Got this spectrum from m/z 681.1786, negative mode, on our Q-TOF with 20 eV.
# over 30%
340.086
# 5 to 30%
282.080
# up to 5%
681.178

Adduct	[2M-H]-
Formula	C15H19NO6S
Smiles	O=C(O)COc1ccc(S(=O)(=O)N2CCOCC3(CC3)C2)cc1
Name	2-(4-{5-oxa-8-azaspiro[2.6]nonane-8-sulfonyl}phenoxy)acetic acid
